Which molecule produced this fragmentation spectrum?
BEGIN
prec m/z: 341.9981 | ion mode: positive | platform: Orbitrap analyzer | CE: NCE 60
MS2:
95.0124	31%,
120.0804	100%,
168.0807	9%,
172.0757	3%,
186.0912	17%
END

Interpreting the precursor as [M+H]+ gives M = 341.9981 - 1.0073, i.e. 340.9908 Da.
Allowing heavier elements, C13H12INO2 fits at -1.3 ppm (RDBE 8).
Annotated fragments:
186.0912 C12H12NO+, loss of CHIO
168.0807 C12H10N+, loss of CH3IO2
120.0804 C8H10N+, loss of C5H3IO2
95.0124 C5H3O2+, loss of C8H10IN
Putative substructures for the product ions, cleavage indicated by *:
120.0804 *Nc1cc(C)c(*)cc1C
95.0124 *C(=O)c1ccco1
Record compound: N-(4-iodo-2,5-dimethylphenyl)-2-furamide [C13H12INO2] Cc1cc(NC(=O)c2ccco2)c(C)cc1I
